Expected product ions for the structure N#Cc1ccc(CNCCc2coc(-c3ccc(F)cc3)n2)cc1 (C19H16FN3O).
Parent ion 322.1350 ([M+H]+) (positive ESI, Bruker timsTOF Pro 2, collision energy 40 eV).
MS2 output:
<peaks>
[178.067:35] = C10H9FNO+
[145.077:5]
[135.061:12]
[123.024:65]
[116.050:100] = C8H6N+
[95.030:3] = C6H4F+
[89.039:4] = C7H5+
[83.061:3] = C4H7N2+
</peaks>
